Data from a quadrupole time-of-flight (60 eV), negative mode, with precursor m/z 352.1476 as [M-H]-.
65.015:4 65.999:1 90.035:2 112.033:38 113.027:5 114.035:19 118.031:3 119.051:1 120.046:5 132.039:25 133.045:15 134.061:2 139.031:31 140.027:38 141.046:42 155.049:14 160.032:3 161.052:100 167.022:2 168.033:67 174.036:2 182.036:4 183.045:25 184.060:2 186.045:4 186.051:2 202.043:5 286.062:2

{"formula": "C20H20FN3O2", "precursor_ion": "C20H19FN3O2-", "fragments": "168.033 C10H4N2O-, 161.052 C9H6FN2-, 141.046 C9H5N2-", "smiles": "CCOc1cccc(C(C)NC(=O)c2c[nH]nc2-c2ccccc2F)c1"}
